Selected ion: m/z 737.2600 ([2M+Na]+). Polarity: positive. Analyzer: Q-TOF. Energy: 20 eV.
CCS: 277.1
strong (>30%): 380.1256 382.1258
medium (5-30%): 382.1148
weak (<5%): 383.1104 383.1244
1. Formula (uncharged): C18H20ClN5O
2. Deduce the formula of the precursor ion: C36H40Cl2N10NaO2+
